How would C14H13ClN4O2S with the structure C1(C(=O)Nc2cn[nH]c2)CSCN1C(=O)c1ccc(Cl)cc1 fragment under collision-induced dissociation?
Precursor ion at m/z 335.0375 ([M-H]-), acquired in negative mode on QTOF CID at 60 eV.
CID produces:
220.0280  25% / 197.9804  5% "C8H5ClNOS-" / 179.9841  5% / 170.9721  19% / 170.9672  19% / 168.0234  9% "C6H6N3OS-" / 153.0121  13% "C6H5N2OS-" / 150.0107  15% "C8H5ClN-" / 134.0360  72% "C6H4N3O-" / 134.0307  13% / 110.9998  100% "C6H4Cl-" / 108.0206  92% "C4H2N3O-" / 92.0258  14% "C4H2N3-" / 84.9746  64% "C3HOS-" / 82.0424  45% "C3H4N3-"
Collision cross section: 176.7
